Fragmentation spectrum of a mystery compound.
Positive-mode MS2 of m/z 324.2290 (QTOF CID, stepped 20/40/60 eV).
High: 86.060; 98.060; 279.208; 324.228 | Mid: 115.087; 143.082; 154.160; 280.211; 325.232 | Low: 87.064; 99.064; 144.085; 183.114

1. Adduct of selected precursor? [M+H]+
2. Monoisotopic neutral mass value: 323.2209
3. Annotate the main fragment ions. 279.208 C16H27N2O2+; 98.060 C5H8NO+; 86.060 C4H8NO+
4. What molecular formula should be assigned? C17H29N3O3
5. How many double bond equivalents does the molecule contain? 5
6. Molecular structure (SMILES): CC1CCC(N(C(=O)CN2CCOCC2C(N)=O)C2CC2)CC1
